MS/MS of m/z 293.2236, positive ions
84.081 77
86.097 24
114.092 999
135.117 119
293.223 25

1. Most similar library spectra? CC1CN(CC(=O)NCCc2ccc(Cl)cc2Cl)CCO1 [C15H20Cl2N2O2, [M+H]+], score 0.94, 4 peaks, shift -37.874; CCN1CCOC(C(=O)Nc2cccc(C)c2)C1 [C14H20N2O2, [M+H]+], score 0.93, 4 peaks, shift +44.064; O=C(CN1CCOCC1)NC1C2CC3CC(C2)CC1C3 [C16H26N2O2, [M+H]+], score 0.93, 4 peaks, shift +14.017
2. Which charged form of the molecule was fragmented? [M+H]+
3. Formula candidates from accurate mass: C14H29FN2O3 (+0.4 ppm), C15H33O3P (-1.4 ppm), C17H28N2O2 (+4.3 ppm), C10H25FN8O (+9.5 ppm); 10 CHNOPSFCl formulas within 10 ppm
4. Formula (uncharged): C17H28N2O2
5. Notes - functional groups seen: amide, tertiary amine, morpholine
6. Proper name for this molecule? N-(adamantan-2-yl)-4-ethylmorpholine-3-carboxamide
7. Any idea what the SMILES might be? CCN1CCOCC1C(=O)NC1C2CC3CC(C2)CC1C3
8. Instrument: Bruker timsTOF Pro 2
9. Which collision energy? 40 eV
